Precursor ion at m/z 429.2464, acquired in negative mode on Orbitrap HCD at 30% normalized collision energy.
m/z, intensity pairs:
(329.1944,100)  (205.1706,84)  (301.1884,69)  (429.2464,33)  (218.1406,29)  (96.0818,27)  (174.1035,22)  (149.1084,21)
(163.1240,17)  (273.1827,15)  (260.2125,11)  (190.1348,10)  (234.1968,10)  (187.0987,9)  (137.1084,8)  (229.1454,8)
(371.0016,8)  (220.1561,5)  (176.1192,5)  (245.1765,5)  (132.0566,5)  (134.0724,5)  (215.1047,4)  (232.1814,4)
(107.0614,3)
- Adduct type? [M-H]-
- Empirical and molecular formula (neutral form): C19H30N10O2
- Write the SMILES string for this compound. CC(C)(C)n1cc(CN(Cc2cn(CC(=O)O)nn2)Cc2cn(C(C)(C)C)nn2)nn1
- Name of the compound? BTTAA
